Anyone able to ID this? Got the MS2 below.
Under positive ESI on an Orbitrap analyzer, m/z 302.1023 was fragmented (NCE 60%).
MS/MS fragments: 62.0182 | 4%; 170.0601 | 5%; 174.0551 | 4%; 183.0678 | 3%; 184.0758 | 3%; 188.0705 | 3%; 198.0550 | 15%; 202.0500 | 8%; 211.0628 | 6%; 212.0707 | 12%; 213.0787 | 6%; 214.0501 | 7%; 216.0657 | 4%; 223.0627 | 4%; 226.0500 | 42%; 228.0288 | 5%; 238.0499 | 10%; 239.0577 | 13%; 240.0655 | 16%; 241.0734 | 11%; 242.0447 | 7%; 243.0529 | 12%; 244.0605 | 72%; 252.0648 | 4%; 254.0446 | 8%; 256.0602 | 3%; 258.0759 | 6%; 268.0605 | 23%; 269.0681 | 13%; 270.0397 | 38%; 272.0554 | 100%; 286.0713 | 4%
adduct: [M+H]+
formula: C16H15NO5
name: 1,5-dihydroxy-2,3-dimethoxy-10-methyl-9-acridone
smiles: COc1cc2c(c(O)c1OC)c(=O)c1cccc(O)c1n2C
